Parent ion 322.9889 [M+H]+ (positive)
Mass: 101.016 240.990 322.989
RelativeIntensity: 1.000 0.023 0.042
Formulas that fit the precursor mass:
C13H7ClN2O4S (+0.4 ppm), C8H10ClF3N2O2S2 (-2.5 ppm), C11H6N4O4S2 (-4.4 ppm); 48 CHNOPSFCl formulas within 5 ppm
What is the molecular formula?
C13H7ClN2O4S
Q: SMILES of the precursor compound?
O=C(Nc1nccs1)c1c(O)c2cc(Cl)ccc2oc1=O
Instrument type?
Orbitrap ID-X
Which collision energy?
30% (normalized)
